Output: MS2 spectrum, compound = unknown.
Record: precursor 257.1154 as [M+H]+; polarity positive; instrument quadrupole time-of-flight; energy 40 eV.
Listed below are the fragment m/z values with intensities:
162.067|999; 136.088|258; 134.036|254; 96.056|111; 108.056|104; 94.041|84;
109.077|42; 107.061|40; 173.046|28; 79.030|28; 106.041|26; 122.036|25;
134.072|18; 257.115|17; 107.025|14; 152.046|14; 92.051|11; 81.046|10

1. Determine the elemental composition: C12H12N6O
2. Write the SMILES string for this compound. Nc1nccnc1C(=O)Nc1cnc(C2CC2)nc1
